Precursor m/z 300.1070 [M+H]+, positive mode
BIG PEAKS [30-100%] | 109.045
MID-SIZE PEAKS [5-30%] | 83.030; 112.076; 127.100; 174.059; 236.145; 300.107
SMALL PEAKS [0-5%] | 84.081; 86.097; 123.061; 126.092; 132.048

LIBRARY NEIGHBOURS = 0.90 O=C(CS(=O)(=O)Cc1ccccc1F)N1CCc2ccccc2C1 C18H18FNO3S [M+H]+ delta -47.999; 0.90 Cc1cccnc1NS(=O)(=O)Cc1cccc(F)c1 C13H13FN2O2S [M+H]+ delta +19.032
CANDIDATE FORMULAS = C14H16ClF2N3 (-1.2 ppm), C14H18FNO3S (+1.9 ppm), C9H19ClFN5OS (+4.8 ppm), C9H13N7O5 (+6.4 ppm), C9H21N3O4S2 (+7.9 ppm); 33 CHNOPSFCl formulas within 10 ppm
FORMULA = C14H18FNO3S
SMILES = O=C(CS(=O)(=O)Cc1cccc(F)c1)N1CCCCC1
INSTRUMENT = Bruker timsTOF Pro 2
COLLISION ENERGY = stepped 20/40/60 eV
CCS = 159.9
